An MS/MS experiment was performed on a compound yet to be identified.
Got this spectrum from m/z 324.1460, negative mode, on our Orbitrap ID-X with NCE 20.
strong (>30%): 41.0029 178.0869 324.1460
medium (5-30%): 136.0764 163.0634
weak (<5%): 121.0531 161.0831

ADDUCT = [M-H]-
FORMULA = C17H19N5O2
NAME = 3-({IMIDAZO[1,2-A]PYRAZIN-3-YL}AMINO)-N-(4-METHOXY-2-METHYLPHENYL)PROPANAMIDE
SMILES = n1cc(NCCC(=O)Nc2ccc(OC)cc2C)n2ccncc12
